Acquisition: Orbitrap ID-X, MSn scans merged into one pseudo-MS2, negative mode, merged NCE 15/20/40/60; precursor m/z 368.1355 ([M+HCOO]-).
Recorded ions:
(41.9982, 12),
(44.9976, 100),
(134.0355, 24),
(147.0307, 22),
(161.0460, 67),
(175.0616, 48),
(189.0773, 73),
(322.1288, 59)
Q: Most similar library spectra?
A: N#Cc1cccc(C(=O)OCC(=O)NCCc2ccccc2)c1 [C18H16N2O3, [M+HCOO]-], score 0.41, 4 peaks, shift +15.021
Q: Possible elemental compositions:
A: C12H18ClN9 (-0.2 ppm), C17H17N5O2 (-2.9 ppm), C11H22ClN5O4 (+3.9 ppm); 18 CHNOPSFCl formulas within 5 ppm
Q: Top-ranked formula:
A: C17H17N5O2
Q: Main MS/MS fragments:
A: 322.1288 C17H16N5O2-, 189.0773 C9H9N4O-, 161.0460 C7H5N4O-
Q: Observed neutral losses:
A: CH2O2 (formic acid from the adduct) to 322.1288
Q: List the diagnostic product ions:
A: 41.9982 = cyanate
Q: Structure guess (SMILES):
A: O=C(Cn1cnc2nc3n(c2c1=O)CCC3)NCc1ccccc1
